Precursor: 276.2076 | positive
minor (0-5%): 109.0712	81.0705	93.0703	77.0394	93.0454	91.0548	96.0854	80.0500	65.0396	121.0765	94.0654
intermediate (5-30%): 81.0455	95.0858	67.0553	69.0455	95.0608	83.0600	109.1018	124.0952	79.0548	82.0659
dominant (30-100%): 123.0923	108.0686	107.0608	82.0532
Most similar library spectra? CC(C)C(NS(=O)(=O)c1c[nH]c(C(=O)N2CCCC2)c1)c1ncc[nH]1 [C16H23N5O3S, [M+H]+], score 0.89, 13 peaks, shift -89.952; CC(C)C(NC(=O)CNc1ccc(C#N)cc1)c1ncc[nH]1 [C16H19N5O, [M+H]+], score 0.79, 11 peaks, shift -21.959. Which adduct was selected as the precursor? [M+H]+. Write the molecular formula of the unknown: C16H25N3O. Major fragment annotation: 123.0923 C7H11N2+; 108.0686 C6H8N2+; 107.0608 C6H7N2+. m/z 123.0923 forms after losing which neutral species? C9H15NO. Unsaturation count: 6. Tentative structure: CC(C)C(NC(=O)CC1CC2CCC1C2)c1ncc[nH]1. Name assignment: 2-{bicyclo[2.2.1]heptan-2-yl}-N-[(1S)-1-(1H-imidazol-2-yl)-2-methylpropyl]acetamide. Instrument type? Bruker timsTOF Pro 2. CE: 60 eV. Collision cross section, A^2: 172.4.
